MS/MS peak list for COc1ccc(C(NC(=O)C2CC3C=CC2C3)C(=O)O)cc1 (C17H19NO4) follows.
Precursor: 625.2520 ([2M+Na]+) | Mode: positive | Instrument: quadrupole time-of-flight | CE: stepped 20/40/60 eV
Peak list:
159.0426(10) C8H8NaO2+
187.0384(8) C11H7O3+
258.0737(15) C12H13NNaO4+
324.1212(100) C17H19NNaO4+
